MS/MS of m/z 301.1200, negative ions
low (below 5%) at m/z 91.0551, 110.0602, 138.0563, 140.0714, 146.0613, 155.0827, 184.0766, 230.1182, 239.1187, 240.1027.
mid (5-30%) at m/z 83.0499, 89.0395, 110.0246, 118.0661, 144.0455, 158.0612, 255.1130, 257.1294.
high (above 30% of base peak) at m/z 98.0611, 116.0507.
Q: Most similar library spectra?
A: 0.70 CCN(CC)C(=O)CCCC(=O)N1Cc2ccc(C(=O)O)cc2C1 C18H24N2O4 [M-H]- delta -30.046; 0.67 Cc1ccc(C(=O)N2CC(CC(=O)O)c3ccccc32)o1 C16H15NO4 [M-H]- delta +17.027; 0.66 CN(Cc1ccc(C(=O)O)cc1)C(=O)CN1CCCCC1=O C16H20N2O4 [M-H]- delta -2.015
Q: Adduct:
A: [M-H]-
Q: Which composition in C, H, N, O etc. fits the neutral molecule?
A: C16H18N2O4
Q: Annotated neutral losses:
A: CO2 (carbon dioxide) to 257.1294
Q: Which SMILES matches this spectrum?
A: O=C(O)c1ccc2c(c1)CN(C(=O)CN1CCCCC1=O)C2
Q: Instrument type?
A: Bruker timsTOF Pro 2
Q: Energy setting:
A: 40 eV
Q: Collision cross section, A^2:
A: 185.3
